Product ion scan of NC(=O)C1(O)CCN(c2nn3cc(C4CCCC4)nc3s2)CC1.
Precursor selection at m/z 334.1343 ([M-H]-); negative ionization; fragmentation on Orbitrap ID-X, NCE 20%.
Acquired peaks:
165.049, 8% | 168.077, 34% | 207.070, 11% | 289.112, 6% | 334.134, 100%
